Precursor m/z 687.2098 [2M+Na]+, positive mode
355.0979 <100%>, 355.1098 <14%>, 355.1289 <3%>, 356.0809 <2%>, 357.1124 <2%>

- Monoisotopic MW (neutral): 332.1096
- Neutral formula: C13H15F3N4O3
- Which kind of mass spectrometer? Bruker timsTOF Pro 2
- Collision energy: 40 eV
- CCS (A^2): 231.1
